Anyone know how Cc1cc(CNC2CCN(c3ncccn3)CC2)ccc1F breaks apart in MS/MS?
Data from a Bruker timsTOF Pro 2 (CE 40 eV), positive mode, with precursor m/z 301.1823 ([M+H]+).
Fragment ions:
MAJOR [over 30%] at m/z 108.0562 [C5H6N3+] 123.0613 [C8H8F+] 134.0721 [C7H8N3+].
MODERATE [5 to 30%] at m/z 103.0548 [C8H7+] 162.1033 [C9H12N3+].
MINOR [up to 5%] at m/z 77.0389 [C6H5+] 79.0294 [C4H3N2+] 97.0450 [C6H6F+] 122.0721 [C6H8N3+].
CCS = 173.0
